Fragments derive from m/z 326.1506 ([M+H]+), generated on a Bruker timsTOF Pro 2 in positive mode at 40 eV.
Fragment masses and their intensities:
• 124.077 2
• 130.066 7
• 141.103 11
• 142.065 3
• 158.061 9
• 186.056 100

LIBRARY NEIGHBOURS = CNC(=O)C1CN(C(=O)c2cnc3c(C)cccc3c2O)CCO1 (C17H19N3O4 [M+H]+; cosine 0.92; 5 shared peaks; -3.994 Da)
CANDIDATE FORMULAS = C11H19N9OS (0.0 ppm), C15H20FN3O4 (-1.4 ppm), C18H19N3O3 (+2.1 ppm), C13H20ClN7O (+4.7 ppm), C18H22ClF2N (+7.5 ppm); 38 CHNOPSFCl formulas within 10 ppm
FORMULA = C18H19N3O3
GROUPS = amide; lactam; benzene ring; pyridine; piperidine
SMILES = Cc1cccc2c(O)c(C(=O)N3CCCC4C(=O)NCC43)cnc12
NAME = (4aR,7aS)-1-(4-hydroxy-8-methylquinoline-3-carbonyl)-octahydro-1H-pyrrolo[3,4-b]pyridin-5-one
